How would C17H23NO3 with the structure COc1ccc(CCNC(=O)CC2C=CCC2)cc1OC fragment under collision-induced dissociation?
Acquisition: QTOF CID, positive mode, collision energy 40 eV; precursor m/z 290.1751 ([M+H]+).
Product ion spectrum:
|mass/charge|Abundance|Ion|
|---|---|---|
|79.0552|75|C6H7+|
|103.0549|70|C8H7+|
|105.0704|170|C8H9+|
|107.0499|48|C7H7O+|
|120.0573|41|C8H8O+|
|121.0652|74|C8H9O+|
|133.0654|124|C9H9O+|
|134.0732|166|C9H10O+|
|135.0447|122|C8H7O2+|
|135.0807|64|C9H11O+|
|150.0682|611|C9H10O2+|
|165.0918|999|C10H13O2+|
